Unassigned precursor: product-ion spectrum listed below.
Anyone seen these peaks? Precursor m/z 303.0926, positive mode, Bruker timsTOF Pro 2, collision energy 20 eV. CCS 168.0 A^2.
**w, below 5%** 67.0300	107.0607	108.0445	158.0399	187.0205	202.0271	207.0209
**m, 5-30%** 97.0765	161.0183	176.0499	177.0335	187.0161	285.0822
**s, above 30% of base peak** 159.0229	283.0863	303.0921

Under [M+H]+, neutral M equals 303.0926 - 1.0073 = 302.0853 Da.
Of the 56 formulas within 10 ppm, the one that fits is C11H15FN4O3S (+1.4 ppm, RDBE 6).
Annotated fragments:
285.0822 C11H14FN4O2S+, loss of water (H2O)
283.0863 C11H15N4O3S+, loss of hydrogen fluoride (FH)
187.0161 C6H7N2O3S+, loss of C5H9FN2
161.0183 C5H6FN2OS+, loss of C6H10N2O2
97.0765 C5H9N2+, loss of C6H7FN2O3S
What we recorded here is N-[5-(2-fluoropropan-2-yl)-1,2-oxazol-3-yl]-1,5-dimethyl-1H-pyrazole-4-sulfonamide, with formula C11H15FN4O3S and SMILES Cc1c(S(=O)(=O)Nc2cc(C(C)(C)F)on2)cnn1C.
